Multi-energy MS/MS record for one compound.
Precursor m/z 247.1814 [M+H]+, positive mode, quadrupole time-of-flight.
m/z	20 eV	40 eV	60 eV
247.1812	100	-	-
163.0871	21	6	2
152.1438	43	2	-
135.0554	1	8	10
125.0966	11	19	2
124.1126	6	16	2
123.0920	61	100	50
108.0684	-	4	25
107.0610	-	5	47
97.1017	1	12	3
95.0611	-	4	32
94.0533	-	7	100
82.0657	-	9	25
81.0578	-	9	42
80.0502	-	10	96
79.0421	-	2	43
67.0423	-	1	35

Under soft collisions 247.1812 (C15H23N2O+) leads; under hard collisions 94.0533 (C5H6N2+) leads.
1. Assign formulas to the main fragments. 163.0871 C9H11N2O+, 152.1438 C10H18N+, 125.0966 C8H13O+, 124.1126 C8H14N+, 123.0920 C7H11N2+, 108.0684 C6H8N2+, 107.0610 C6H7N2+, 97.1017 C7H13+
2. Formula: C15H22N2O
3. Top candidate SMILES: CCN(C(=O)C1C(C)(C)C1(C)C)c1cccnc1
